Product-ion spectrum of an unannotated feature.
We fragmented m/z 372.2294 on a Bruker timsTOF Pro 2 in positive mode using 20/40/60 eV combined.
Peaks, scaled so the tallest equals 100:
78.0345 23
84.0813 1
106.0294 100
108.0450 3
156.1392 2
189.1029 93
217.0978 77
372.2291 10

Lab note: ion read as [M+H]+, so M = 372.2294 - 1.0073 = 371.2221 Da.
Neutral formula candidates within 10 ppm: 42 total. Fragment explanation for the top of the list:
C14H29N9OS +1.5 ppm, 100%
C21H29N3O3 +3.3 ppm, 100%
C15H30N7O2P +6.1 ppm, 100%
C16H27F2N7O -6.4 ppm, 74%
Rather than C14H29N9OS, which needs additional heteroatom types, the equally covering C21H29N3O3 is selected (+3.3 ppm, RDBE 9).
Fragment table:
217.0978 C12H13N2O2+, loss of C9H17NO
189.1029 C11H13N2O+, loss of C10H17NO2
108.0450 C6H6NO+, loss of C15H24N2O2
106.0294 C6H4NO+, loss of C15H26N2O2
78.0345 C5H4N+, loss of C16H26N2O3
Matched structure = 2-ethoxy-6-[1-(pyridine-3-carbonyl)piperidine-2-carbonyl]-6-azaspiro[3.4]octane, C21H29N3O3, C12(CCN(C(=O)C3CCCCN3C(=O)c3cccnc3)C1)CC(OCC)C2
